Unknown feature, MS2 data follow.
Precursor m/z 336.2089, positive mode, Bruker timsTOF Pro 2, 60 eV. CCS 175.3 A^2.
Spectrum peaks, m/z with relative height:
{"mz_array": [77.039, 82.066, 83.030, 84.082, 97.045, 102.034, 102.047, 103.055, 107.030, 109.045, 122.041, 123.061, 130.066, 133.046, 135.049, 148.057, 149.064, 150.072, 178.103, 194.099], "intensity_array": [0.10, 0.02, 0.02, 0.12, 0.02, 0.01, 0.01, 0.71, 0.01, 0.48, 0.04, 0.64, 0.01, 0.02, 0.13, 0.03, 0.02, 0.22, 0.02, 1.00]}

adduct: [M+H]+
formula: C18H26FN3O2
smiles: CNC1CCCN(C(=O)C(c2ccccc2F)N2CCOCC2)C1
